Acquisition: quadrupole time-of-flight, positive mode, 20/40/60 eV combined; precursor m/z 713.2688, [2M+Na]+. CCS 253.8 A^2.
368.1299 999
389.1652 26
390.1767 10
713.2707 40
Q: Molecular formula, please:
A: C17H17F2N5O
